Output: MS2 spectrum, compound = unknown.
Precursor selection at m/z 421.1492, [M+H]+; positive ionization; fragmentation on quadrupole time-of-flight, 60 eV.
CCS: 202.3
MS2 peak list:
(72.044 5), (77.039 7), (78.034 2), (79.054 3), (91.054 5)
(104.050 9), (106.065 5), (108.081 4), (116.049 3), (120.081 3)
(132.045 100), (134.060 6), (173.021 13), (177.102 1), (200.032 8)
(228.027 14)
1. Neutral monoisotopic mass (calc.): 420.1409
2. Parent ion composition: C20H20F3N4O3+
3. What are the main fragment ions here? 228.027 C10H5F3NO2+, 200.032 C9H5F3NO+, 104.050 C7H6N+
4. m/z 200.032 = C9H5F3NO+
5. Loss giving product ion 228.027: C10H15N3O
6. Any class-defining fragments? 91.054 = benzyl/tropylium; 77.039 = phenyl
7. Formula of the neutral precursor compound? C20H19F3N4O3
8. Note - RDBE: 12
9. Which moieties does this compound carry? amide; urea; benzene ring; indole; trifluoromethyl
10. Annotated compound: N-({3-[(dimethylcarbamoyl)amino]phenyl}methyl)-4-(trifluoromethoxy)-1H-indole-2-carboxamide
11. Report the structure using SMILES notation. CN(C)C(=O)Nc1cccc(CNC(=O)c2cc3c(OC(F)(F)F)cccc3[nH]2)c1
